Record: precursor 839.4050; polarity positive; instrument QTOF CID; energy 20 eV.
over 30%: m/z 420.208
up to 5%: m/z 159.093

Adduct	[2M+H]+
Neutral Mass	419.1991
Formula	C20H29N5O3S
Fragments	159.093 C10H11N2+
Rdbe	9
Smiles	CCS(=O)(=O)N1CCC(NC(=O)NC(C)c2cnn(-c3ccccc3)c2C)CC1
